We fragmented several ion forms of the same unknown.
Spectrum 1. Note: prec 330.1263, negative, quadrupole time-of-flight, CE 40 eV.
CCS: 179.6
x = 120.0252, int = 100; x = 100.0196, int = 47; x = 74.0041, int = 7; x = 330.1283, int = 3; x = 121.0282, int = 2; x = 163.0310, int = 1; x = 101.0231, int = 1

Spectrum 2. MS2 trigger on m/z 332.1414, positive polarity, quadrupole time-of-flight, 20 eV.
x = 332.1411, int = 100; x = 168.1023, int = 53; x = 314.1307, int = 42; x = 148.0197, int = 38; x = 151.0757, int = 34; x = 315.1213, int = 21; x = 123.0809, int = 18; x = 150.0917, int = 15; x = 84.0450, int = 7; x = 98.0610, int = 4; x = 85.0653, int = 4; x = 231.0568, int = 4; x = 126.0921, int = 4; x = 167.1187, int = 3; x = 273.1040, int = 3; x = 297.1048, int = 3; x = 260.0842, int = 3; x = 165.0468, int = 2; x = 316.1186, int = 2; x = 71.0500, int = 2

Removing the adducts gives 331.1336 from 330.1263 as [M-H]-; 331.1341 from 332.1414 as [M+H]+.
What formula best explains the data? C17H18FN3O3. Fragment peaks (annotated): from the [M+H]+ precursor, 314.1307 C17H17FN3O2+; 168.1023 C9H14NO2+; 151.0757 C9H11O2+; 148.0197 C8H3FNO+; 123.0809 C8H11O+. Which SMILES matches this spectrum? N#Cc1cc(C(=O)NC2CCC(=O)NC2C2CCCO2)ccc1F. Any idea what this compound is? 3-cyano-4-fluoro-N-[(2S,3S)-6-oxo-2-(oxolan-2-yl)piperidin-3-yl]benzamide.
